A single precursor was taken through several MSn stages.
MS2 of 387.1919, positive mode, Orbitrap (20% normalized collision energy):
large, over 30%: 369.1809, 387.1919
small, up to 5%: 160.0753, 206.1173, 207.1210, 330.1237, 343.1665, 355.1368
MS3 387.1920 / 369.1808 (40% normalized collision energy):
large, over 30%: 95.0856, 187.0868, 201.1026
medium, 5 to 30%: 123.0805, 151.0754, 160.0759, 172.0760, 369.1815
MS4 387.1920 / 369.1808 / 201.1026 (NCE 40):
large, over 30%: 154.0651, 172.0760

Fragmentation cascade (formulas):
C21H27N2O5+, minus H2O gives C21H25N2O4+
In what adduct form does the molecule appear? [M+NH4]+
Formula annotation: C21H23NO5
What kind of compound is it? Organoheterocyclic compounds > Benzazepines
Where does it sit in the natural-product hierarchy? Alkaloids; Tyrosine alkaloids; Isoquinoline alkaloids
Predicted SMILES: COc1cc2c(cc1O)C1(OC)Cc3ccc4c(c3C1N(C)CC2)OCO4
Molecule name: Fumaritridine
